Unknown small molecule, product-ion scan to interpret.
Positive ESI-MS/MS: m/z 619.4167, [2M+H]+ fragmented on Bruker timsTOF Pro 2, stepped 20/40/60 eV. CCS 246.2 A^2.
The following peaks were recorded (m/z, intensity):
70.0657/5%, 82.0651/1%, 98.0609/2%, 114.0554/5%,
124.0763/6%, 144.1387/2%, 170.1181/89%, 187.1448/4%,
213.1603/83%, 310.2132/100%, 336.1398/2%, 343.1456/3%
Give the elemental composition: C16H27N3O3. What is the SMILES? Cc1noc(C)c1C(C)NC(=O)N1CCC(OCC(C)C)C1.
